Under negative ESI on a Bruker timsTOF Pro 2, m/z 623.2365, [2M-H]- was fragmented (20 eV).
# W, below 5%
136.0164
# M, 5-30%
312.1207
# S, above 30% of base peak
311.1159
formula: C16H16N4O3
precursor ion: C32H31N8O6-
fragments: 311.1159 C16H15N4O3-, 136.0164 C5H2N3O2-
groups: amide, nitrile, benzene ring, pyrimidine
smiles: [nH]1c(=O)c(C#N)cn(CCNC(=O)c2ccc(C)c(C)c2)c1=O
name: N-[2-(5-cyano-2,4-dioxo-1,2,3,4-tetrahydropyrimidin-1-yl)ethyl]-3,4-dimethylbenzamide
